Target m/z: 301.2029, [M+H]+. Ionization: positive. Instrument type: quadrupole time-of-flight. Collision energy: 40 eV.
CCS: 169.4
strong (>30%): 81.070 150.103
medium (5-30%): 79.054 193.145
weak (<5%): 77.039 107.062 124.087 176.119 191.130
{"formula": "C17H24N4O", "smiles": "Cc1cc(C)nc(N2CCN(C(=O)C3(C)C=CCC3)CC2)n1", "name": "4,6-dimethyl-2-[4-(1-methylcyclopent-2-ene-1-carbonyl)piperazin-1-yl]pyrimidine"}
